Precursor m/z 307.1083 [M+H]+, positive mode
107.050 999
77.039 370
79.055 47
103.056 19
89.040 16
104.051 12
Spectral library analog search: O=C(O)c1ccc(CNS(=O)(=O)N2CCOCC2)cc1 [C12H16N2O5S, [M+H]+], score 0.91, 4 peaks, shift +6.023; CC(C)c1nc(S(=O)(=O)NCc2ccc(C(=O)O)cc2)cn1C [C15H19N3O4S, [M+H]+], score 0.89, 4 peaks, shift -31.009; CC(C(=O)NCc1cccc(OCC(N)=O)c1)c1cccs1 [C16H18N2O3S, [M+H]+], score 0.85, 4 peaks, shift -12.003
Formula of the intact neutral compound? C18H14N2O3
Which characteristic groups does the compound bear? phenol, benzene ring, furan
Write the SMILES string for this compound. Oc1ccc(CCc2nc(-c3cc4ccccc4o3)no2)cc1
MS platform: Bruker timsTOF Pro 2
CE: 60 eV
CCS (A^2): 234.0
